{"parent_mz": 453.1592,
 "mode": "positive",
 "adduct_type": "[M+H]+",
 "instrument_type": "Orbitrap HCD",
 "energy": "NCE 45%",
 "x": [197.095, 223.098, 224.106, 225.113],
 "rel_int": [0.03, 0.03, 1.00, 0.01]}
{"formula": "C23H24N4O4S", "smiles": "CCOc1ccc(S(=O)(=O)Nc2ccc(-c3cn4ccc(C)nc4n3)cc2)c(OCC)c1"}
